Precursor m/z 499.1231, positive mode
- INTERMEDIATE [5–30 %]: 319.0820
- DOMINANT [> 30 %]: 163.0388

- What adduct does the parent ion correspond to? [M+H-H2O]+
- Neutral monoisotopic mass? 516.1268
- Which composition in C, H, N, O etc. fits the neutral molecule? C25H24O12
- Label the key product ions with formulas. 319.0820 C16H15O7+, 163.0388 C9H7O3+
- Predicted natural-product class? Shikimates and Phenylpropanoids; Phenylpropanoids (C6-C3)
- Which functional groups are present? carboxylic acid, ester, phenol, alcohol, benzene ring
- In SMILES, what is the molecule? O=C(C=Cc1ccc(O)c(O)c1)OC1CC(O)(C(=O)O)CC(OC(=O)C=Cc2ccc(O)c(O)c2)C1O
- Name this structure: Dicaffeoylquinic acid
- Source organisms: Ipomoea batatas, Solidago canadensis and 45 more
- Instrument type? Orbitrap ID-X
- Collision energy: NCE 30%
